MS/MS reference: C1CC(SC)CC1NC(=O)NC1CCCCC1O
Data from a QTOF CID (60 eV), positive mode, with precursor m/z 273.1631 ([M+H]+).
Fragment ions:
# +++ (30-100%)
81.0705 79.0549 67.0550 98.0973
# ++ (5-30%)
77.0394 65.0395 115.0578
# + (0-5%)
84.0812
Ion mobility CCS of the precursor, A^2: 167.7
